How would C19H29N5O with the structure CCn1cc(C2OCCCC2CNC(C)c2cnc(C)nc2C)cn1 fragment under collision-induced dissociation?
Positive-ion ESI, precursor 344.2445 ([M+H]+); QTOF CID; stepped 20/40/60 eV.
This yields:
(94.0654 10) C6H8N+
(109.0766 4) C6H9N2+
(135.0922 100) C8H11N2+
(137.1075 14) C8H13N2+
(164.1186 46) C9H14N3+
(181.1343 33) C10H17N2O+
(210.1601 6) C11H20N3O+
(344.2446 5) C19H30N5O+
